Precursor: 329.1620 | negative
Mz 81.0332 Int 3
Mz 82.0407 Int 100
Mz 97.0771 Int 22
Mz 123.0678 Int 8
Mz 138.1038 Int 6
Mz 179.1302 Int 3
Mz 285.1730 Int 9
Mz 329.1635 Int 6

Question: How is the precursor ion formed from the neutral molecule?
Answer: [M-H]-
Question: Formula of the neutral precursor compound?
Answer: C17H22N4O3
Question: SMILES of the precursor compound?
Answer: CC(C)Cn1ncnc1CN1CCOc2ccccc2C1C(=O)O
Question: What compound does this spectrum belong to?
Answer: 4-{[1-(2-methylpropyl)-1H-1,2,4-triazol-5-yl]methyl}-2,3,4,5-tetrahydro-1,4-benzoxazepine-5-carboxylic acid
Question: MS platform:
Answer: Orbitrap ID-X, MSn scans merged into one pseudo-MS2
Question: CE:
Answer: NCE 15/20/40/60 merged
